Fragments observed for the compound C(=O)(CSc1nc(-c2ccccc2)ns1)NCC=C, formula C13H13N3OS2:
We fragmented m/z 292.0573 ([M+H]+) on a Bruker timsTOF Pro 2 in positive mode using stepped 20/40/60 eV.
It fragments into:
76.9517 <0.086>
77.0389 <0.028>
103.9627 <0.330>
104.0500 <0.172>
130.0327 <0.095>
136.0224 <0.032>
163.0332 <0.040>
207.0053 <0.263>
209.0210 <0.045>
235.0004 <1.000>
274.0474 <0.025>
292.0583 <0.169>
CCS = 164.7
